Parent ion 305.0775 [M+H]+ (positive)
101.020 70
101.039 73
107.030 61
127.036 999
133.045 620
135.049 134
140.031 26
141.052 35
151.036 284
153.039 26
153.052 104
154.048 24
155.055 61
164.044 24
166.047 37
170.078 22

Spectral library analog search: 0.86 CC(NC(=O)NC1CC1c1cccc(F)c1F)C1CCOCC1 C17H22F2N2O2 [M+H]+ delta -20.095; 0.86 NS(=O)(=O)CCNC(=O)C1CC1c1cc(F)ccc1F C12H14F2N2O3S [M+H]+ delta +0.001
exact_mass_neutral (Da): 304.0693
What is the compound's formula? C12H14F2N2O3S
Detected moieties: amide, sulfonamide, benzene ring, aryl fluoride
Molecular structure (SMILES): CNS(=O)(=O)CC(=O)NC1CC1c1cccc(F)c1F
MS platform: Bruker timsTOF Pro 2
Energy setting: 60 eV
CCS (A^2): 162.2
